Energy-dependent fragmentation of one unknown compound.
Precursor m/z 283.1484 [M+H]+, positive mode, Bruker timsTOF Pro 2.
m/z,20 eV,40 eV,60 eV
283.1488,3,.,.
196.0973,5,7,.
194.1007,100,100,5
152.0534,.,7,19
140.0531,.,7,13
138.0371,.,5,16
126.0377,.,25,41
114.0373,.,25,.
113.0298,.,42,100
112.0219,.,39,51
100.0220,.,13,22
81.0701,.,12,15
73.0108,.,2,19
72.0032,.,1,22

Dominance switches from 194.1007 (C11H16NS+) to 113.0298 (C5H7NS+) across the collision energy range.
- Major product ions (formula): 194.1007 C11H16NS+, 152.0534 C8H10NS+, 140.0531 C7H10NS+, 138.0371 C7H8NS+, 126.0377 C6H8NS+, 113.0298 C5H7NS+, 112.0219 C5H6NS+, 100.0220 C4H6NS+
- Determine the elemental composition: C14H22N2O2S
- In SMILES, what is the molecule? COCC(=O)NC1(c2nc(C)cs2)CCCCCC1
